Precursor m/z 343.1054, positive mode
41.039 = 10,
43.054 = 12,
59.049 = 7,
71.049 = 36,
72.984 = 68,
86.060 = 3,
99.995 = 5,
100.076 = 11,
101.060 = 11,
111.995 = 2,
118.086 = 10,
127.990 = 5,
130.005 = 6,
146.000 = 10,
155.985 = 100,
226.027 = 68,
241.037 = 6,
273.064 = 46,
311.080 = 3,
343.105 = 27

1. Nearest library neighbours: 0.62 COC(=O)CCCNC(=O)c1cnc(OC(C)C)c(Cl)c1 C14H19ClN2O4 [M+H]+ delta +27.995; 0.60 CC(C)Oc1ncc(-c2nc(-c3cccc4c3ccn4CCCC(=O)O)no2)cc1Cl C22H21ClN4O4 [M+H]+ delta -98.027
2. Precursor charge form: [M+H]+
3. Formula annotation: C15H19ClN2O5
4. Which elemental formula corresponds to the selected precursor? C15H20ClN2O5+
5. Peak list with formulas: 273.064 C11H14ClN2O4+, 226.027 C10H9ClNO3+, 155.985 C6H3ClNO2+, 71.049 C4H7O+, 43.054 C3H7+
6. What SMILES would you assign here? COC(=O)CCCNC(=O)c1cnc(OC2CCOC2)c(Cl)c1
7. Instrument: Orbitrap ID-X, MSn scans merged into one pseudo-MS2
8. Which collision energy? stepped or merged NCE 15/20/40/60
